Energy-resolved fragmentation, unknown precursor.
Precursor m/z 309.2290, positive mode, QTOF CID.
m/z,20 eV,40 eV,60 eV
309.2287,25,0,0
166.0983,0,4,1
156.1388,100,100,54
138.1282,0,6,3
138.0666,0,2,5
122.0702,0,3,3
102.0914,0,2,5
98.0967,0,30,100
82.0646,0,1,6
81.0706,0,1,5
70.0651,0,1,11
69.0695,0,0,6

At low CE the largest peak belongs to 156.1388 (C9H18NO+); by high CE, 98.0967 (C6H12N+) is largest.
1. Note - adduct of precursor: [M+H]+
2. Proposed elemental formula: C16H28N4O2
3. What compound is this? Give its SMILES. CCOc1nccnc1N(C)CC1CCN(CC(C)O)CC1
